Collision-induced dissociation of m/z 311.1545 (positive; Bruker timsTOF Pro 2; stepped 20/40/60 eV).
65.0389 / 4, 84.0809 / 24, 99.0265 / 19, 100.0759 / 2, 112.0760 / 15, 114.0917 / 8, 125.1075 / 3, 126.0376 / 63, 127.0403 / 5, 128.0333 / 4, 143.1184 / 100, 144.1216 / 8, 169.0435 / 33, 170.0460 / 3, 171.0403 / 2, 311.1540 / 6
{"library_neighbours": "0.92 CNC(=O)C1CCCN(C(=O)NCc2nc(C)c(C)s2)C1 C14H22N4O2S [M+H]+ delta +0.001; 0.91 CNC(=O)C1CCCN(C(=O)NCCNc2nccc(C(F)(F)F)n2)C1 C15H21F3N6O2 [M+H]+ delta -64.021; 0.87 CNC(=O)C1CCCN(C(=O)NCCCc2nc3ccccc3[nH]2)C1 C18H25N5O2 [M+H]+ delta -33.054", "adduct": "[M+H]+", "candidate_formulas": "C14H22N4O2S (+2.8 ppm), C13H24ClFN2O3 (+4.1 ppm), C12H24FN2O4P (+4.7 ppm); 28 CHNOPSFCl formulas within 10 ppm", "formula": "C14H22N4O2S", "fragments": "169.0435 C7H9N2OS+, 143.1184 C7H15N2O+, 126.0376 C6H8NS+", "groups": "amide, urea, piperidine, thiazole", "smiles": "C(=O)(NCc1ncc(CC)s1)N1CCCC(C(=O)NC)C1", "name": "N1-[(5-ethyl-1,3-thiazol-2-yl)methyl]-N3-methylpiperidine-1,3-dicarboxamide"}
